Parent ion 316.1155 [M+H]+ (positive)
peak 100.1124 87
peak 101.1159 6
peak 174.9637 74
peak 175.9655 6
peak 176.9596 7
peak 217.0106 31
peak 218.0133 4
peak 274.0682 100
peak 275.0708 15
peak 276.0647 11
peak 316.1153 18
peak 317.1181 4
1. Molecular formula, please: C13H21N3O2S2
2. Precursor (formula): C13H22N3O2S2+
3. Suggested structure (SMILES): CC(C)Oc1nnc(SCC(=O)N2CCCCCC2)s1
4. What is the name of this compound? 1-(azepan-1-yl)-2-{[5-(propan-2-yloxy)-1,3,4-thiadiazol-2-yl]sulfanyl}ethan-1-one
5. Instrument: Bruker timsTOF Pro 2
6. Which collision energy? 20 eV
7. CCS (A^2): 175.5
